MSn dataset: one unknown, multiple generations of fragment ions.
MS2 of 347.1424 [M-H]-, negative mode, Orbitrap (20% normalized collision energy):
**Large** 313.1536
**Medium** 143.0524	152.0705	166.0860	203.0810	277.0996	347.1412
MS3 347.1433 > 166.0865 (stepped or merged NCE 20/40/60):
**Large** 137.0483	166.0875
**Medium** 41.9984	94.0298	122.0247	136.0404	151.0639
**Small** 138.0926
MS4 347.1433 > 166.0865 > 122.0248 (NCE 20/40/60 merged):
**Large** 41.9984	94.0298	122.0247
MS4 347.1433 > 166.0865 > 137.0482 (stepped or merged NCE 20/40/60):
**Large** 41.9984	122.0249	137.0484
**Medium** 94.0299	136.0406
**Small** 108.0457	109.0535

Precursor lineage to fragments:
C18H23N2O3S- -(C9H11NOS)-> C9H12NO2- -(C3H8)-> C6H4NO2-
C18H23N2O3S- -(C9H11NOS)-> C9H12NO2- -(C2H5)-> C7H7NO2-
{"formula": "C18H24N2O3S", "smiles": "CCC1SC(CC)C(=O)N(CC(=O)Nc2cccc(C)c2C)C1=O"}
